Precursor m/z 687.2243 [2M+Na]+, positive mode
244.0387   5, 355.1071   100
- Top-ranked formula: C17H17FN2O4
- What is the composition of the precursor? C34H34F2N4NaO8+
- Instrument: Bruker timsTOF Pro 2
- Energy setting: 60 eV
- Collision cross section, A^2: 234.1
